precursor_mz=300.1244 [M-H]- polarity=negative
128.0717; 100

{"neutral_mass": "301.1314", "candidate_formulas": "C17H19NO4 (+0.9 ppm), C10H24FN3O2S2 (+7.6 ppm), C12H25F2NOS2 (-9.6 ppm); 32 CHNOPSFCl formulas within 10 ppm", "formula": "C17H19NO4", "precursor_ion": "C17H18NO4-", "fragments": "128.0717 C6H10NO2-", "smiles": "Cc1ccc2c(CC(=O)N3CCC(C)(C(=O)O)C3)coc2c1", "instrument": "Bruker timsTOF Pro 2", "collision_energy": "40 eV", "ccs": "178.9"}
